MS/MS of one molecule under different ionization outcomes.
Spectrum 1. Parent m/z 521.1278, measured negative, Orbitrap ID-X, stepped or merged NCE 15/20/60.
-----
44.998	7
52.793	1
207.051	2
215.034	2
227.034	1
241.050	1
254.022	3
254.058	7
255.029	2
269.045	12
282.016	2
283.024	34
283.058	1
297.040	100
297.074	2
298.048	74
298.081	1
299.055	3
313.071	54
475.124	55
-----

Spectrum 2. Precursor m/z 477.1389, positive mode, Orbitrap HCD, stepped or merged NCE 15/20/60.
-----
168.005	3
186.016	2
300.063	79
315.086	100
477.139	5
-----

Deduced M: 476.1296 from 521.1278 as [M+HCOO]-; 476.1316 from 477.1389 as [M+H]+.
- Suggest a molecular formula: C23H24O11
- Identify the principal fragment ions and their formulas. from the [M+H]+ precursor, 315.086 C17H15O6+; 300.063 C16H12O6+
- Chemotaxonomic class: Phenylpropanoids and polyketides / Flavonoids
- SMILES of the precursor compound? COc1ccc(-c2cc(=O)c3c(O)c(OC)c(OC4OC(CO)C(O)C(O)C4O)cc3o2)cc1
- Assigned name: linaroside
- What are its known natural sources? Linaria sessilis, Linaria kokanica and 2 more
